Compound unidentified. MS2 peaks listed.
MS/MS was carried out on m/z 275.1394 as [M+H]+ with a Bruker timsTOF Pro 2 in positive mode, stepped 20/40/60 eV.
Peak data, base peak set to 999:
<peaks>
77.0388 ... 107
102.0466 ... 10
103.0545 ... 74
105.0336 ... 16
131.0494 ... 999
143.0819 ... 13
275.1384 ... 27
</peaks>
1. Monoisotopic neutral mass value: 274.1317
2. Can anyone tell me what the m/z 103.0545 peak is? C8H7+
3. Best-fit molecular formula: C15H18N2O3
4. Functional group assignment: carboxylic acid; tertiary amine; benzene ring; piperazine; furan
5. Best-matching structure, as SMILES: O=C(O)CN1CCN(Cc2cc3ccccc3o2)CC1
